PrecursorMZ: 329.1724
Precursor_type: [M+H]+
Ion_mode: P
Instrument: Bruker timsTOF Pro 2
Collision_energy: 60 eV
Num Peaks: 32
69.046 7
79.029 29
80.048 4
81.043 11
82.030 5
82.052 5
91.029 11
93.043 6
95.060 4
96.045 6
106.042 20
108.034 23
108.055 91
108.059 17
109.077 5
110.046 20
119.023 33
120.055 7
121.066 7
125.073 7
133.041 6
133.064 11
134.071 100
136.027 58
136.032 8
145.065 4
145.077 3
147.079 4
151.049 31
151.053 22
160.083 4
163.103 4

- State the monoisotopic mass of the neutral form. 328.1648
- Candidate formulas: C16H20N6O2 (+1.1 ppm), C11H21ClN10 (+3.7 ppm), C15H30ClFO2S (+3.7 ppm), C14H25N4O3P (-4.0 ppm), C15H24N2O6 (+5.1 ppm); 43 CHNOPSFCl formulas within 10 ppm
- Determine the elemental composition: C16H20N6O2
- Anyone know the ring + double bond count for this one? 10
- Groups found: methoxy, urea, pyridine, piperidine, pyrimidine
- Report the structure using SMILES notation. COc1ccc(NC(=O)NC2CCN(c3ncccn3)CC2)cn1
